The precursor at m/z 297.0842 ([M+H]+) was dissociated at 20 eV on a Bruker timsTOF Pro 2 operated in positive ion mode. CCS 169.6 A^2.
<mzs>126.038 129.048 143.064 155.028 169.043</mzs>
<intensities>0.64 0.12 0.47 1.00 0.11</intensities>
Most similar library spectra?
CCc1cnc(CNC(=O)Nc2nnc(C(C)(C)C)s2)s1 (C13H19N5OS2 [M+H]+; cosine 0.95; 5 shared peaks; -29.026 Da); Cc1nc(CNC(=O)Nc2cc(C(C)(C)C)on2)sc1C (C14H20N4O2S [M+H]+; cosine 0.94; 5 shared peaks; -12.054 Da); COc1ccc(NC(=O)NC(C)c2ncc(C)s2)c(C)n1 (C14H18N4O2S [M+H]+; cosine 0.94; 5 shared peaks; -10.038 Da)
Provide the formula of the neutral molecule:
C12H16N4OS2
Formula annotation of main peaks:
169.043 C7H9N2OS+, 155.028 C6H7N2OS+, 143.064 C6H11N2S+, 129.048 C5H9N2S+, 126.038 C6H8NS+
Single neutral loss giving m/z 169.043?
C5H8N2S
Determine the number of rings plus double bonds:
7
What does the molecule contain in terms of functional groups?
urea; thiazole
Structure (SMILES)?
CCc1cnc(NC(=O)NCc2nc(C)c(C)s2)s1
